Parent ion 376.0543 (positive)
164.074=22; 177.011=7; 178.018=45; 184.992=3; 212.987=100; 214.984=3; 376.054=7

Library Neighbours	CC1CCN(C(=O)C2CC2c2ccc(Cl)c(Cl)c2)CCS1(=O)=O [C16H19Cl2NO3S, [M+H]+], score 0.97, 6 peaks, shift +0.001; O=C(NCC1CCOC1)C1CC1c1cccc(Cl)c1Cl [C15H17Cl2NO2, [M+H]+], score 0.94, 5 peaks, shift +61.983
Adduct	[M+H]+
Candidate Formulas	C16H19Cl2NO3S (+2.0 ppm), C20H7F6N (-3.3 ppm), C11H10F5N3O6 (-5.2 ppm); 165 CHNOPSFCl formulas within 10 ppm
Formula	C16H19Cl2NO3S
Fragments	212.987 C10H7Cl2O+, 177.011 C10H6ClO+, 164.074 C6H14NO2S+
Groups	amide; sulfone; benzene ring; aryl chloride
Smiles	CN(C(=O)C1CC1c1ccc(Cl)c(Cl)c1)C1CCS(=O)(=O)CC1
Instrument	Bruker timsTOF Pro 2
Collision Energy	20 eV
Ccs	192.4
